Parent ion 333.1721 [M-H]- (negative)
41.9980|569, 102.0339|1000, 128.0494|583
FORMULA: C20H22N4O
FRAGMENTS: 41.9980 CNO-
DIAGNOSTIC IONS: 41.9980 = cyanate
SMILES: N#Cc1ccc(CCC(=O)NCC2CCCN2c2ccccn2)cc1
INSTRUMENT: Orbitrap ID-X
COLLISION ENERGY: NCE 60%
